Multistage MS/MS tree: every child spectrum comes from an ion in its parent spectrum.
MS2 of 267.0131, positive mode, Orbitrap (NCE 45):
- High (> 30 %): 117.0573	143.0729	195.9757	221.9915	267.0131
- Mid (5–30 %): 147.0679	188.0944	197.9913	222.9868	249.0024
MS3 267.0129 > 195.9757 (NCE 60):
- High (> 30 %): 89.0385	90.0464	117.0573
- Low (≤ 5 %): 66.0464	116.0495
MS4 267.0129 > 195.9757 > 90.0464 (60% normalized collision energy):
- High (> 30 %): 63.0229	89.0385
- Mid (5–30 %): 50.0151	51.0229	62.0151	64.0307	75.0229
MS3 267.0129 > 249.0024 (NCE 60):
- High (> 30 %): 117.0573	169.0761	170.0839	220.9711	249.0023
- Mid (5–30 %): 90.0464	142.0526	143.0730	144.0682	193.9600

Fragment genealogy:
C11H12BrN2O+ -(C3H5NO)-> C8H7BrN+
C11H12BrN2O+ -(H2O)-> C11H10BrN2+
Q: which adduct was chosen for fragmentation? [M+H]+
Which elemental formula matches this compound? C11H11BrN2O
Structure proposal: CC1=NC(C)C(=O)Nc2cc(Br)ccc21
